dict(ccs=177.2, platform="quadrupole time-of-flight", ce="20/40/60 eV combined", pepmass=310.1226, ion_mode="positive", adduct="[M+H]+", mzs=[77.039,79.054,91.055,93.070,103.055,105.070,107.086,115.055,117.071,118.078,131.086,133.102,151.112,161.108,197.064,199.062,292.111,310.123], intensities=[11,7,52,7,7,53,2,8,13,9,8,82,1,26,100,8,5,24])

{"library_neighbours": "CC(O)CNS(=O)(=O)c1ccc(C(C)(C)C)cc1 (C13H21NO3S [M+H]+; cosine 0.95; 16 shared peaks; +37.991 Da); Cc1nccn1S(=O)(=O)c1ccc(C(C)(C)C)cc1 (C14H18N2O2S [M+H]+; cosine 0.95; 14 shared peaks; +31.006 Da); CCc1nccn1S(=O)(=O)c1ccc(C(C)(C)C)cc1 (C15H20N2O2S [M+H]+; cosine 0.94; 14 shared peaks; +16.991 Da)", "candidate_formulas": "C14H19N3O3S (+2.0 ppm), C12H21F2N3S2 (+2.7 ppm), C14H19F4NS (-6.8 ppm); 38 CHNOPSFCl formulas within 10 ppm", "formula": "C14H19N3O3S", "diagnostic_ions": "77.039 = phenyl", "smiles": "Cc1noc(CNS(=O)(=O)c2ccc(C(C)(C)C)cc2)n1", "name": "4-tert-butyl-N-[(3-methyl-1,2,4-oxadiazol-5-yl)methyl]benzene-1-sulfonamide"}
